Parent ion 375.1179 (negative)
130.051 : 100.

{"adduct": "[M-H]-", "formula": "C16H19F3N2O5", "fragments": "130.051 C5H8NO3-", "smiles": "COCC(NC(=O)N1CCOC(C(=O)O)C1)c1cccc(C(F)(F)F)c1", "instrument": "Bruker timsTOF Pro 2", "collision_energy": "40 eV", "ccs": "183.9"}
